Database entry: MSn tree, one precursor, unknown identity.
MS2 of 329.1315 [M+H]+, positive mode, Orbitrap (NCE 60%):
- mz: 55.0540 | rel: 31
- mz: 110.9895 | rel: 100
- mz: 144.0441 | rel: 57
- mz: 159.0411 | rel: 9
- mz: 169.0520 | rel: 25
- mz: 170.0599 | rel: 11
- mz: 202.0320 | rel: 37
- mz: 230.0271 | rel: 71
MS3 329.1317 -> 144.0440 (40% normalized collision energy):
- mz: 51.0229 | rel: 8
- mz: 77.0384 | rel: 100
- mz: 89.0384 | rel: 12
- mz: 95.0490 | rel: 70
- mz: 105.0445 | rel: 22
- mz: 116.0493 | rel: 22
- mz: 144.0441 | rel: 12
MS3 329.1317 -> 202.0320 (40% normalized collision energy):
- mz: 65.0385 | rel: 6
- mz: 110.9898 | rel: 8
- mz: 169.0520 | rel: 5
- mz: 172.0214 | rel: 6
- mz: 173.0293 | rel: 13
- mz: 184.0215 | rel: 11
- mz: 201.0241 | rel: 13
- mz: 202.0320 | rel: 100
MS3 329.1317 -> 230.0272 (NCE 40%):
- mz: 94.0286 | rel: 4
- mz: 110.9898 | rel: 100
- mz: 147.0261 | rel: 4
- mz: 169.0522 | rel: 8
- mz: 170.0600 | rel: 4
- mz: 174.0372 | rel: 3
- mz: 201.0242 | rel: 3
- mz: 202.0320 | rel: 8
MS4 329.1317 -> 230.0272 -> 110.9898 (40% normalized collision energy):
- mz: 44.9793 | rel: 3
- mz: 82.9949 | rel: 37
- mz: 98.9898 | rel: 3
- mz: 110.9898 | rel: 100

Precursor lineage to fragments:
C18H21N2O2S+ -(C9H15NOS)-> C9H6NO+
C18H21N2O2S+ -(C7H13NO)-> C11H8NOS+
C18H21N2O2S+ -(C6H13N)-> C12H8NO2S+ -(C7H5NO)-> C5H3OS+
Question: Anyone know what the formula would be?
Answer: C18H20N2O2S
Question: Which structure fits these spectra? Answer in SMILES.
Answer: CC1CCN(C(=O)c2cccc(NC(=O)c3cccs3)c2)CC1
